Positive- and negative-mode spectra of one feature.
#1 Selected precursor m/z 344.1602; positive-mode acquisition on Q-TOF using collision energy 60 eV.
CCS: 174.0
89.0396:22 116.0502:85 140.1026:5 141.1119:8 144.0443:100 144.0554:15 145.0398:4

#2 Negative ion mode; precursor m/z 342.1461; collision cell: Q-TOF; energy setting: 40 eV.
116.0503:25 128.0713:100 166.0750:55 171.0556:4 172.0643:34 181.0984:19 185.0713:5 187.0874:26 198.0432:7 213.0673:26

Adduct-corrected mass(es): 343.1529 from 344.1602 as [M+H]+; 343.1534 from 342.1461 as [M-H]-.
1. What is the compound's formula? C18H21N3O4
2. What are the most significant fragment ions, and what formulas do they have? from the [M-H]- precursor, 213.0673 C12H9N2O2-; 187.0874 C11H11N2O-; 172.0643 C10H8N2O-; 166.0750 C8H10N2O2-; 128.0713 C6H10NO2-
3. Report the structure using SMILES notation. c1(C(=O)N(C)CC(=O)N2CCCC(C(=O)O)C2)cccc(CC#N)c1
